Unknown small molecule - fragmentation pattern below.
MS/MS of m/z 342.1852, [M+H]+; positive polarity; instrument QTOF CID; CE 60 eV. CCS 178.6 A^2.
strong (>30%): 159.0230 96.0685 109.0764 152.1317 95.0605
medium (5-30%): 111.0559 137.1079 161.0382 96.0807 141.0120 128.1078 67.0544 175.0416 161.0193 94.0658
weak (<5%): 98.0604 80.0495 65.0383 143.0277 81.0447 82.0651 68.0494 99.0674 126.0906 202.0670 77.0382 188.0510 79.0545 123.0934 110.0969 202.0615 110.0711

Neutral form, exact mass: 341.1773. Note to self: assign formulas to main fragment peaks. 161.0382 C5H9N2O2S+, 152.1317 C9H16N2+, 141.0120 C5H5N2OS+, 137.1079 C8H13N2+, 109.0764 C6H9N2+, 96.0807 C6H10N+, 96.0685 C5H8N2+, 95.0605 C5H7N2+. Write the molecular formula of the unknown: C16H27N3O3S. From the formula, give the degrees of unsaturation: 5. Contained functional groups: sulfonamide; morpholine; pyrazole. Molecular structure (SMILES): O=S(=O)(c1c(C)nn(CC(C)C)c1C)N1CCOCC12CCC2.
